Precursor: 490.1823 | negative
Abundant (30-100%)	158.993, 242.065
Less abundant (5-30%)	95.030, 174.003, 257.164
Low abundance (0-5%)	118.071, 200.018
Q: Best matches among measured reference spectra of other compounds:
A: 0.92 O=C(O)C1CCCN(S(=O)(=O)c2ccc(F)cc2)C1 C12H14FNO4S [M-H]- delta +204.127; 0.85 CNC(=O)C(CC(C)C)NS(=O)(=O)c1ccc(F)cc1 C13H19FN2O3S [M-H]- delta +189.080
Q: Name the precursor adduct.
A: [M+HCOO]-
Q: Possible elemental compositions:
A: C14H30F2N7O3PS (+1.0 ppm), C23H28FN3O3S (+1.2 ppm), C20H33Cl2N5S (+1.6 ppm); 167 CHNOPSFCl formulas within 10 ppm
Q: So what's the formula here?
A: C23H28FN3O3S
Q: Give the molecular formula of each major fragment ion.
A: 242.065 C11H13FNO2S-; 158.993 C6H4FO2S-; 95.030 C6H4F-
Q: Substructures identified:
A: amide; tertiary amine; sulfonamide; benzene ring; piperidine; pyrrolidine; aryl fluoride
Q: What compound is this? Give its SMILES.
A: O=C(NC1CCN(Cc2ccccc2)C1)C1CCCN(S(=O)(=O)c2ccc(F)cc2)C1
Q: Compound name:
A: N-(1-benzylpyrrolidin-3-yl)-1-(4-fluorobenzenesulfonyl)piperidine-3-carboxamide
Q: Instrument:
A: Bruker timsTOF Pro 2
Q: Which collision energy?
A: 60 eV
Q: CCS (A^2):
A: 215.4
